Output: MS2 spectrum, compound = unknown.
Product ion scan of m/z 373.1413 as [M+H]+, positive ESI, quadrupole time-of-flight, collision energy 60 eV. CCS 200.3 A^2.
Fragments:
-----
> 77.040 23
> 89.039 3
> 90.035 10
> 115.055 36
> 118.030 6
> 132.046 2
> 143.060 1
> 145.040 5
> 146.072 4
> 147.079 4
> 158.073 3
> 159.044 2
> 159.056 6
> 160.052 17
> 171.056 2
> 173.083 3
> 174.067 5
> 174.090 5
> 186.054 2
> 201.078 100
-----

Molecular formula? C20H16N6O2. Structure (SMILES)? Cn1cnnc1-c1cccc(NC(=O)c2ccc(=O)n(-c3ccccc3)n2)c1.
